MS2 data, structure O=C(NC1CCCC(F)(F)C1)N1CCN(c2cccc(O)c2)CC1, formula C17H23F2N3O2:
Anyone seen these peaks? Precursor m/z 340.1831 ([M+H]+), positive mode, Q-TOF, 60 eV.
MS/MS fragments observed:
77.040 4
79.055 4
91.055 15
94.042 10
99.061 4 C6H8F+
106.066 4
108.081 4
116.050 3 C8H6N+
118.066 5
119.073 4 C8H9N+
122.061 9
133.053 4
134.060 25 C8H8NO+
136.076 100 C8H10NO+
177.102 4 C10H13N2O+
179.118 10 C10H15N2O+
Collision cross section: 181.5
